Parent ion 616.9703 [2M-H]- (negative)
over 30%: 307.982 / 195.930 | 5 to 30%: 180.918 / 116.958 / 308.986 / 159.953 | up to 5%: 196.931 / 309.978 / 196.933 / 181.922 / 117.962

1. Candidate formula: C10H12ClNO4S2
2. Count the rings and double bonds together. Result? 5
3. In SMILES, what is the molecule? O=C(O)C1(NS(=O)(=O)c2ccc(Cl)s2)CCCC1
4. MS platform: Bruker timsTOF Pro 2
5. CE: stepped 20/40/60 eV
6. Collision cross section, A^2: 222.4
